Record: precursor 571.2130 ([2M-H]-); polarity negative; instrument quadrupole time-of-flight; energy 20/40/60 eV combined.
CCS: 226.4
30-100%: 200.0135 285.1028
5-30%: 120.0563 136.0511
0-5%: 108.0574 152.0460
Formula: C11H18N4O3S
Fragments: 285.1028 C11H17N4O3S-, 200.0135 C6H6N3O3S-
Smiles: CCc1nnc(S(=O)(=O)CC(=O)N2CCCCC2)[nH]1
